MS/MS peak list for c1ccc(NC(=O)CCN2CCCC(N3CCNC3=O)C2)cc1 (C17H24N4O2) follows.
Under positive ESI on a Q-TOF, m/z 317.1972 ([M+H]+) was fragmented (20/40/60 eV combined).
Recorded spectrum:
strong (>30%): 96.0818 182.1295 317.1984
medium (5-30%): 98.0975
weak (<5%): 84.0818 99.0562 139.0875
